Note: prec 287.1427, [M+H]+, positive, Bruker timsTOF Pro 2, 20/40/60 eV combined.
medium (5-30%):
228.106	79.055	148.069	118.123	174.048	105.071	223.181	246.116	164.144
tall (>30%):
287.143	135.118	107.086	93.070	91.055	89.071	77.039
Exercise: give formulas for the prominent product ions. 135.118 C10H15+, 107.086 C8H11+, 93.070 C7H9+, 91.055 C7H7+, 89.071 C3H9N2O+. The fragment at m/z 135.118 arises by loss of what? C3H8N2O3S. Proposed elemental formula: C13H22N2O3S. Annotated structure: CNC(=O)CN1C2CC3CCC2(CS1(=O)=O)C3(C)C.
